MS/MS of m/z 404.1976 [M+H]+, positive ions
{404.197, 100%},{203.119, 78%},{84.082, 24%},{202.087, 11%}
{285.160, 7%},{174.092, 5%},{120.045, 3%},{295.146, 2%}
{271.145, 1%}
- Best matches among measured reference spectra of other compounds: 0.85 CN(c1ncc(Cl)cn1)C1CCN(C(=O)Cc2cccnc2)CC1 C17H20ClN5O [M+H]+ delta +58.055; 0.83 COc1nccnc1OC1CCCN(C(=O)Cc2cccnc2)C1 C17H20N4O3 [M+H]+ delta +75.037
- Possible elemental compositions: C24H25N3O3 (+1.8 ppm), C21H32ClF2NS (-2.2 ppm), C20H31ClFNO4 (-5.6 ppm), C15H33NO9S (+6.7 ppm); 95 CHNOPSFCl formulas within 10 ppm
- Neutral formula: C24H25N3O3
- Fragmentation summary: 285.160 C17H21N2O2+, 203.119 C12H15N2O+, 202.087 C12H12NO2+, 174.092 C11H12NO+, 84.082 C5H10N+
- Class-specific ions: 84.082 = tetrahydropyridinium (piperidine type)
- Present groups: amide, lactam, benzene ring, piperidine
- Proposed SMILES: O=C1CCCN1c1ccc(CC(=O)N2CCCCC2c2nc3ccccc3o2)cc1
- Instrument: Bruker timsTOF Pro 2
- Energy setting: 20 eV
- Collision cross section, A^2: 191.3
